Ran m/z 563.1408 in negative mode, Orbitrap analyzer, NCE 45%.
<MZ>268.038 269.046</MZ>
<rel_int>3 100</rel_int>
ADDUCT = [M-H]-
CANDIDATE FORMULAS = C26H28O14 (+0.3 ppm), C14H28F4N6O11S (+1.4 ppm), C15H36Cl2FN6O7PS (+2.8 ppm), C21H35Cl2F5O5S (-3.8 ppm); 382 CHNOPSFCl formulas within 5 ppm
FORMULA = C26H28O14
SMILES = O=c1cc(-c2ccc(O)cc2)oc2cc(OC3OC(CO)C(O)C(O)C3OC3OCC(O)(CO)C3O)cc(O)c12
NAME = apiin
REPORTED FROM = Petroselinum crispum, Linum salsoloides, Limonium axillare, Lens culinaris and others
